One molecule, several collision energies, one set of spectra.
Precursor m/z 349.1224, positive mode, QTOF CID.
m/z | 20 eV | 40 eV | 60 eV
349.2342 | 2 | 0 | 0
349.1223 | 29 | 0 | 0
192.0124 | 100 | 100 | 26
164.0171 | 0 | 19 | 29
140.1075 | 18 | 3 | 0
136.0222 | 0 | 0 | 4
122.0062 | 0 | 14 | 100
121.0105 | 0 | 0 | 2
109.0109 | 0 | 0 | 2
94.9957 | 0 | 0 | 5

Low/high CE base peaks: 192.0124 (C9H6NO2S+) / 122.0062 (C6H4NS+).
adduct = [M+H]+
formula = C17H20N2O4S
smiles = O=C(O)CCC1CCCCN1C(=O)c1ccc2c(c1)NC(=O)CS2
